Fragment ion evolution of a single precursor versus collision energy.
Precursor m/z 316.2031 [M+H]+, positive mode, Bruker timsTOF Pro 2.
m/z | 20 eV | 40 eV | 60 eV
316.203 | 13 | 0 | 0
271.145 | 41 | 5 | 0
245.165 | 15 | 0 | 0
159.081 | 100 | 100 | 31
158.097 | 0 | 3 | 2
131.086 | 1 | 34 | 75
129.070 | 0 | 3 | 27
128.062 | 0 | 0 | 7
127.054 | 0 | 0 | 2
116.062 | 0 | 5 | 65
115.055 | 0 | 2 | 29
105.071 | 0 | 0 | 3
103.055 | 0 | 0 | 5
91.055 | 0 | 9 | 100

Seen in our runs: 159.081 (C11H11O+) tops the low-energy scan, 91.055 (C7H7+) tops the high-energy scan.
FRAGMENTS	271.145 C16H19N2O2+, 245.165 C15H21N2O+, 159.081 C11H11O+, 131.086 C10H11+, 129.070 C10H9+, 116.062 C9H8+, 115.055 C9H7+, 91.055 C7H7+
FORMULA	C18H25N3O2
SMILES	CCNC(=O)N1CCC(NC(=O)c2ccc(C)c3c2CCC3)C1
